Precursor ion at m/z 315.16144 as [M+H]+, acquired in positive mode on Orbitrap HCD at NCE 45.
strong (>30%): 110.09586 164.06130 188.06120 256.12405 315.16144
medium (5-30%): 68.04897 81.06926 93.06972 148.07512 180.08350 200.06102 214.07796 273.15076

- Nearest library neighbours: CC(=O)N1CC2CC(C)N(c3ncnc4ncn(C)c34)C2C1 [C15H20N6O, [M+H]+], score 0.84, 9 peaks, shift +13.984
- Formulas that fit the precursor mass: C10H27N4O3PS (0.0 ppm), C17H19FN4O (-0.4 ppm), C17H27FS2 (+1.1 ppm), C9H23FN6O3S (+1.7 ppm), C16H26O4S (-3.2 ppm); 18 CHNOPSFCl formulas within 5 ppm
- Empirical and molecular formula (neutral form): C17H19FN4O
- Fragment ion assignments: 273.15076 C15H18FN4+, 256.12405 C15H15FN3+, 200.06102 C11H7FN3+, 188.06120 C10H7FN3+, 164.06130 C8H7FN3+, 110.09586 C7H12N+, 81.06926 C6H9+, 68.04897 C4H6N+
- What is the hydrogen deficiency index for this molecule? 10
- Please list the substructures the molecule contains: amide, benzene ring, pyrrolidine, pyrimidine, aryl fluoride
- Proper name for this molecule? 1-[1-(7-fluoroquinazolin-4-yl)-2-methyl-octahydropyrrolo[2,3-c]pyrrol-5-yl]ethan-1-one
- SMILES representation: CC(=O)N1CC2CC(C)N(c3ncnc4cc(F)ccc34)C2C1
